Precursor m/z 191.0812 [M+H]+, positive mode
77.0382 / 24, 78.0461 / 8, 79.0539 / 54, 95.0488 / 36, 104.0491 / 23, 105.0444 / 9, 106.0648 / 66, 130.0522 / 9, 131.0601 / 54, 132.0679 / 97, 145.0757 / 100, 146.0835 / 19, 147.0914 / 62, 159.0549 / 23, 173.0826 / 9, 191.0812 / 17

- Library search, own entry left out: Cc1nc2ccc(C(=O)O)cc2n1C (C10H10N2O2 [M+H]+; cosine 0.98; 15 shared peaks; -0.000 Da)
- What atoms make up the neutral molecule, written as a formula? C10H10N2O2
- Main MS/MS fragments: 159.0549 C9H7N2O+, 147.0914 C9H11N2+, 146.0835 C9H10N2+, 145.0757 C9H9N2+, 132.0679 C8H8N2+, 131.0601 C8H7N2+, 130.0522 C8H6N2+, 77.0382 C6H5+
- Signature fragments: 77.0382 = phenyl
- What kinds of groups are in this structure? carboxylic acid; benzene ring; imidazole
- Any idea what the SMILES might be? Cc1nc2cc(C(=O)O)ccc2n1C
- Instrument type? Orbitrap ID-X
- Which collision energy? 60% (normalized)
